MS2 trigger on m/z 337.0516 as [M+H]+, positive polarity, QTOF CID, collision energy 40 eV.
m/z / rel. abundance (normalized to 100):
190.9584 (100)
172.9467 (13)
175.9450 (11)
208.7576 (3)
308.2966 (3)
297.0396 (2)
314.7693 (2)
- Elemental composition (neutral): C11H16N2O6S2
- Which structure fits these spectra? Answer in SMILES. CC(COC1CCOC1)NS(=O)(=O)c1csnc1C(=O)O
